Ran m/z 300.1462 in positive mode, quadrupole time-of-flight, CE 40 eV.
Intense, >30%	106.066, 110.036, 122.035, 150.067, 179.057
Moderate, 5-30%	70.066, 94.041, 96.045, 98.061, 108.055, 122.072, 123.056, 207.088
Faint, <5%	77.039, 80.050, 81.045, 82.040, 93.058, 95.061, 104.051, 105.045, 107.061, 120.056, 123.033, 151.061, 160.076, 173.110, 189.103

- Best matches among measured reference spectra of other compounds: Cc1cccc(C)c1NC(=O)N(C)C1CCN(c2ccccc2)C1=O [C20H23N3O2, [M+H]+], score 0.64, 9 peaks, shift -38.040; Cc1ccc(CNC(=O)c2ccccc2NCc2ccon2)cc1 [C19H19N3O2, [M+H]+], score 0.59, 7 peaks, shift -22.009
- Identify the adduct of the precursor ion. [M+H]+
- Neutral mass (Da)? 299.1382
- Which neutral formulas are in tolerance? C15H17N5O2 (+2.3 ppm), C12H21ClF3N3 (+4.4 ppm), C10H18ClN9 (+5.2 ppm), C9H19F2N5O4 (-5.3 ppm), C12H21N5O2S (-8.9 ppm); 26 CHNOPSFCl formulas within 10 ppm
- Formula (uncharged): C15H17N5O2
- Any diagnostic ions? 70.066 = pyrrolinium (proline/pyrrolidine immonium)
- Structure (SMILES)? CN(C(=O)Nc1cn[nH]c1)C1CCN(c2ccccc2)C1=O
